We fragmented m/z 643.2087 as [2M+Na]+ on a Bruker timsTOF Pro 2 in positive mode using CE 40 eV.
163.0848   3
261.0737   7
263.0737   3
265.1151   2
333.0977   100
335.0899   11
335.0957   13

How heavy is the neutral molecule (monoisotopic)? 310.1084. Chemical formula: C15H19ClN2O3. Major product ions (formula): 333.0977 C15H19ClN2NaO3+. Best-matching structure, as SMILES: CC(C(=O)O)N1CCN(C(=O)Cc2ccccc2Cl)CC1.
